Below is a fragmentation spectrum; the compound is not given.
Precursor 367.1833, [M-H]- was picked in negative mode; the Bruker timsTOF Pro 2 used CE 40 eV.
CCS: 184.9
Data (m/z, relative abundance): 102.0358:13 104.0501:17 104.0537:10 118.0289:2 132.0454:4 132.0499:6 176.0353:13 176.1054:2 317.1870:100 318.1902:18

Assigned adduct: [M-H]-. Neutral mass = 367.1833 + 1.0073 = 368.1906 Da.
A 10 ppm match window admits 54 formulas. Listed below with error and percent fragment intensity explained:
C13H27F2N6O2P +1.2 ppm, 98%
C19H26F2N2O3 -1.6 ppm, 99%
C12H26F2N8OS -3.4 ppm, 98%
Fragment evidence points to C19H26F2N2O3; deviation -1.6 ppm, 7 rings plus double bonds.
Working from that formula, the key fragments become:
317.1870 C18H25N2O3-, loss of CF2
176.0353 C9H6NO3-, loss of C10H19F2N
132.0454 C8H6NO-, loss of C11H19F2NO2
104.0501 C7H6N-, loss of C12H19F2NO3
Interpreted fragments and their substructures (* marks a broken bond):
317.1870 *Oc1ccccc1C(=O)NCC(=O)N1CCC(C(C)(C)C)CC1
176.0353 *Oc1ccccc1C(=O)NCC(*)=O
132.0454 *CNC(=O)c1ccccc1*
The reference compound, CC(C)(C)C1CCN(C(=O)CNC(=O)c2ccccc2OC(F)F)CC1, has the formula C19H26F2N2O3.
